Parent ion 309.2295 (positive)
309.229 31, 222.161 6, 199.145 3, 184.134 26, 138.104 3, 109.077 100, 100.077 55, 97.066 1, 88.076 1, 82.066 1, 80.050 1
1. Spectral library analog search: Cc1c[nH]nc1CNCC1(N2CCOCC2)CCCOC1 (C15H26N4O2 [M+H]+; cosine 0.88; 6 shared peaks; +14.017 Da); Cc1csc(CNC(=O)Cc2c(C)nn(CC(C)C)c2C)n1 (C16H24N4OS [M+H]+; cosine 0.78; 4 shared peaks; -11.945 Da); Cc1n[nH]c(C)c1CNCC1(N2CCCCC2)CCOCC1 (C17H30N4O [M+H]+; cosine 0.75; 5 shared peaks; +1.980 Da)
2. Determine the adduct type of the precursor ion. [M+H]+
3. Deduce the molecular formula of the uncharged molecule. C16H28N4O2
4. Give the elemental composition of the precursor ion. C16H29N4O2+
5. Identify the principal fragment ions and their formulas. 222.161 C12H20N3O+, 199.145 C10H19N2O2+, 184.134 C10H18NO2+, 138.104 C7H12N3+, 109.077 C6H9N2+, 100.077 C5H10NO+
6. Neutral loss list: C4H9NO (morpholine) to 222.161
7. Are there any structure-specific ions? 100.077 = methylene-morpholinium
8. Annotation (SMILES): Cc1cnn(C)c1CNCC1(N2CCOCC2)CCCOC1
9. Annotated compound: [(1,4-dimethyl-1H-pyrazol-5-yl)methyl]({[3-(morpholin-4-yl)oxan-3-yl]methyl})amine
10. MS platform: Bruker timsTOF Pro 2
11. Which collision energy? stepped 20/40/60 eV
12. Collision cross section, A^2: 168.2
